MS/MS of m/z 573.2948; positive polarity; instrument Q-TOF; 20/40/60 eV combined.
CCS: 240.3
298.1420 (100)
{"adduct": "[2M+Na]+", "neutral_mass": "275.1521", "formula": "C16H21NO3"}
